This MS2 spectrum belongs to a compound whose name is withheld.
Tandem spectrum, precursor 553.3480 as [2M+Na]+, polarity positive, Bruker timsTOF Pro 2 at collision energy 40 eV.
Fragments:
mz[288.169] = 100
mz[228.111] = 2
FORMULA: C14H23N3O2
SMILES: C(C)COC1(CNC(=O)c2cc[nH]n2)CCCCC1
NAME: N-[(1-propoxycyclohexyl)methyl]-1H-pyrazole-3-carboxamide
